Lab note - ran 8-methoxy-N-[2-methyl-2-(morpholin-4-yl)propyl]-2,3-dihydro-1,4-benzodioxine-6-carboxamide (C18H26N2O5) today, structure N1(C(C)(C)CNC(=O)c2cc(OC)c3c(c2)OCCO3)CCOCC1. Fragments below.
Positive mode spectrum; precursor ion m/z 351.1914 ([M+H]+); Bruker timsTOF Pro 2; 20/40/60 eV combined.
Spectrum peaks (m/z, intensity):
-----
107.013[6] "C6H3O2+"
109.029[2] "C6H5O2+"
137.024[8] "C7H5O3+"
165.055[15] "C9H9O3+"
193.051[100] "C10H9O4+"
264.124[45] "C14H18NO4+"
351.192[46] "C18H27N2O5+"
-----
CCS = 187.7
